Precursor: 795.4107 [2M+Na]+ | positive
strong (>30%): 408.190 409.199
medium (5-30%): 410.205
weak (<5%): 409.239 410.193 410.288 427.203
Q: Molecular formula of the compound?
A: C21H27FN4O2
Q: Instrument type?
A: Bruker timsTOF Pro 2
Q: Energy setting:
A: 40 eV
Q: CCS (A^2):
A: 290.2
